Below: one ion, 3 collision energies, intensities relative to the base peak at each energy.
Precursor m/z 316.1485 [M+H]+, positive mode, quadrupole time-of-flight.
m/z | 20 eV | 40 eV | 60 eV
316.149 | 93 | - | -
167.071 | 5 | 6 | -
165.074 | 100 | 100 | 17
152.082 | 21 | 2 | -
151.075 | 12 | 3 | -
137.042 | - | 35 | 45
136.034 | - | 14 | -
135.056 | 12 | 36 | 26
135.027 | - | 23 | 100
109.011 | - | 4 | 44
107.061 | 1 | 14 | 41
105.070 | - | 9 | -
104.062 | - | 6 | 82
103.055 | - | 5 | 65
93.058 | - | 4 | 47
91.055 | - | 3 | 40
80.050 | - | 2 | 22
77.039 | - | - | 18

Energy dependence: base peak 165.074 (C10H13S+) at low CE -> 135.027 (C8H7S+) at high CE.
1. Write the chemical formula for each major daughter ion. 165.074 C10H13S+; 152.082 C7H10N3O+; 151.075 C7H9N3O+; 137.042 C8H9S+; 136.034 C8H8S+; 135.056 C7H7N2O+; 135.027 C8H7S+; 109.011 C6H5S+
2. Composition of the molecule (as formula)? C17H21N3OS
3. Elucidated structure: CCSc1ccc(C(C)NC(=O)NCc2ccncc2)cc1
4. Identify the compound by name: 3-{1-[4-(ethylsulfanyl)phenyl]ethyl}-1-[(pyridin-4-yl)methyl]urea
